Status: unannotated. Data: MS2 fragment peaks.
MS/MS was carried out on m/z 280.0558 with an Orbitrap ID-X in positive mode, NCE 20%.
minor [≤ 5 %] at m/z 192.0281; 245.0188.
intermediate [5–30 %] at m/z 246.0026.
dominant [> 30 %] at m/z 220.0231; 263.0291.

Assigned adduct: [M+H]+. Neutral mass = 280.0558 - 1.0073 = 279.0485 Da.
The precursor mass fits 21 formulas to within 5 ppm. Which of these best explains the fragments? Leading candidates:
C9H11F2N3O3S -1.4 ppm, 69%
C6H9F4N3O5 +2.5 ppm, 87%
C12H10FN3O2S +2.7 ppm, 100%
Since C12H10FN3O2S explains more fragment intensity than any rival, it was chosen (+2.7 ppm, RDBE 9).
Main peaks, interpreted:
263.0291 C12H8FN2O2S+, loss of ammonia (H3N)
246.0026 C12H5FNO2S+, loss of H6N2
220.0231 C11H7FNOS+, loss of CH4N2O
Best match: TPCA-1 (C12H10FN3O2S), SMILES NC(=O)Nc1sc(-c2ccc(F)cc2)cc1C(N)=O
Classification: Thiophenes / Thiophene carboxylic acids and derivatives
